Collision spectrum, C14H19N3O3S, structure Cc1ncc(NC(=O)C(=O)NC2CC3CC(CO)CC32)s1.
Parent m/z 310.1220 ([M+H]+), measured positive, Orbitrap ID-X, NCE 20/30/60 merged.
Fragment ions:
m/z                Relative intensity assignment
56.0129            4                  C2H2NO+
79.0539            8                  C6H7+
99.9848            37
107.0853           10                 C8H11+
141.0114           100                C5H5N2OS+
186.0331           7                  C6H8N3O2S+
310.1220           58                 C14H20N3O3S+
